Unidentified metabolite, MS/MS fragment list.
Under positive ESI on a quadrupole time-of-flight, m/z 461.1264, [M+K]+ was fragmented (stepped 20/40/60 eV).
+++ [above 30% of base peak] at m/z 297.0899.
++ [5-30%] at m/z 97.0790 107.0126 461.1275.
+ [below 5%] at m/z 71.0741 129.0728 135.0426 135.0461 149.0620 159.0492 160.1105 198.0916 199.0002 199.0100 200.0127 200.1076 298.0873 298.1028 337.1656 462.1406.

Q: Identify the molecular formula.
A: C19H26N4O5S
Q: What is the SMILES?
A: CC(C)(C)c1nc(CN2CCN(S(=O)(=O)c3ccc4c(c3)OCCO4)CC2)no1
